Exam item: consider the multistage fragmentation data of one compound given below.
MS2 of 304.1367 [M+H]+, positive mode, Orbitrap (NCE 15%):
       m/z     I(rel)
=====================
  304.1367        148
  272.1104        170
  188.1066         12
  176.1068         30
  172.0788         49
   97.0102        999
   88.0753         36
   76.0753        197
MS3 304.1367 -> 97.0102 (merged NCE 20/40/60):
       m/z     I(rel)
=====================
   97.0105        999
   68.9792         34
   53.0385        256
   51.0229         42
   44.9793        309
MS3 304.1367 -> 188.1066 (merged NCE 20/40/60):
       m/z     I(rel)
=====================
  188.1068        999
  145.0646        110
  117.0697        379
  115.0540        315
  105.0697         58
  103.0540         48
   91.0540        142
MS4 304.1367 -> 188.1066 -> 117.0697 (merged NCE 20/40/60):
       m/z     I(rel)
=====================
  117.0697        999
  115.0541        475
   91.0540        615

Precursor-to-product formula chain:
C17H22NO2S+ -(C12H17NO2)-> C5H5S+
C17H22NO2S+ -(C5H8OS)-> C12H14NO+ -(C3H5NO)-> C9H9+
1. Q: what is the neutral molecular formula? C17H21NO2S
2. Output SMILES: COCCN(Cc1ccsc1)C(=O)CCc1ccccc1
